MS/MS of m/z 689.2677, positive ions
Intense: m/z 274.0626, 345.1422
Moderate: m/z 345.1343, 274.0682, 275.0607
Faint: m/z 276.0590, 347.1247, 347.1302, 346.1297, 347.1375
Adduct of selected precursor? [2M+H]+
Formula: C17H20N4O2S
Resolved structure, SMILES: Cc1ccn2cc(C(=O)N3CSCC3C(=O)N3CCCC3)nc2c1
What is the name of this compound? 3-{7-methylimidazo[1,2-a]pyridine-2-carbonyl}-4-(pyrrolidine-1-carbonyl)-1,3-thiazolidine
Which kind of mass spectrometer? Bruker timsTOF Pro 2
Collision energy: 20 eV
CCS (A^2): 251.3
